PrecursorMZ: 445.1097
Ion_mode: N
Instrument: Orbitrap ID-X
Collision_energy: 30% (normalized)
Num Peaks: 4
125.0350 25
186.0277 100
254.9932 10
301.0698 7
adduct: [M-H]-
formula: C22H15F5N4O
groups: amide, benzene ring, pyridine, imidazole, trifluoromethyl, aryl fluoride
name: N-[(2,4-DIFLUOROPHENYL)METHYL]-4-{[2-(TRIFLUOROMETHYL)-3H-IMIDAZO[4,5-B]PYRIDIN-3-YL]METHYL}BENZAMIDE
smiles: O=C(NCc1ccc(F)cc1F)c1ccc(Cn2c(C(F)(F)F)nc3cccnc32)cc1
